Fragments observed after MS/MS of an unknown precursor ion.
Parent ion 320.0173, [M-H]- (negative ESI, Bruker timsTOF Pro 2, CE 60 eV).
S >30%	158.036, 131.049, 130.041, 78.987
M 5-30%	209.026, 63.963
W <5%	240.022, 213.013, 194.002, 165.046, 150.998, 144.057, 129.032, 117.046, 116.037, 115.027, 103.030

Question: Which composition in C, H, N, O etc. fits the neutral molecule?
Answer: C13H11N3O3S2
Question: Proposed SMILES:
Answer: CS(=O)(=O)Nc1ccc(-c2noc(-c3ccsc3)n2)cc1
